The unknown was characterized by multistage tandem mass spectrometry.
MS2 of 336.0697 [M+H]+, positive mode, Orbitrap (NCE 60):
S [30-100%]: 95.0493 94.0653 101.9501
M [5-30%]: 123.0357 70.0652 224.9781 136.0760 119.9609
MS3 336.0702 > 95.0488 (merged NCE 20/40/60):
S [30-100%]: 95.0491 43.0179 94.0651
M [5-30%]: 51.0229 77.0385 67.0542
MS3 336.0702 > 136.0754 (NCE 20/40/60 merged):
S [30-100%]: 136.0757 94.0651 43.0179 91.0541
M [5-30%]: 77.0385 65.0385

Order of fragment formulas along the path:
C16H15FNO4S+ -(C8H5FO3S)-> C8H10NO+
Formula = C16H14FNO4S
Smiles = CC(=O)c1cccc(NC(=O)CS(=O)(=O)c2ccc(F)cc2)c1
